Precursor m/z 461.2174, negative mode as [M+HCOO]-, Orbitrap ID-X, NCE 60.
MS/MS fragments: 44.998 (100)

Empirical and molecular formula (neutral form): C24H32O6. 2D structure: CC1(C)OC2CC3C4CCC5=CC(=O)C=CC5(C)C4C(O)CC3(C)C2(C(=O)CO)O1. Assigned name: Desonide.
